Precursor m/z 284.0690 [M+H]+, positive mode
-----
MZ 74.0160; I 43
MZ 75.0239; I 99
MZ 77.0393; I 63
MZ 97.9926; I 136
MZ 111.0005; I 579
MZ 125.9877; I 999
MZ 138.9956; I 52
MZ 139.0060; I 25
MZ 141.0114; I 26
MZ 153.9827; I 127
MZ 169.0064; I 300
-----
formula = C13H14ClNO4
fragments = 169.0064 C8H6ClO2+; 153.9827 C7H3ClO2+; 138.9956 C7H4ClO+; 125.9877 C6H3ClO+; 111.0005 C6H4Cl+; 97.9926 C5H3Cl+; 77.0393 C6H5+; 75.0239 C6H3+
diagnostic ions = 77.0393 = phenyl
smiles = COc1cc(Cl)ccc1C(=O)NC1CC(C(=O)O)C1
instrument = Bruker timsTOF Pro 2
collision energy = 60 eV
